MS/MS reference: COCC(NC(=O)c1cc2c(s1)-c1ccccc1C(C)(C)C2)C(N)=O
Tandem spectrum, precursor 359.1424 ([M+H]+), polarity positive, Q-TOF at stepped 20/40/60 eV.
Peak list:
ms2:
  - [165.070, 7.9]
  - [169.101, 2.2]
  - [180.093, 3.7]
  - [197.042, 8.1, "C13H9S+"]
  - [198.049, 13.8, "C13H10S+"]
  - [211.022, 9.7]
  - [241.068, 100.0, "C15H13OS+"]
  - [342.116, 7.5, "C19H20NO3S+"]
CCS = 207.4
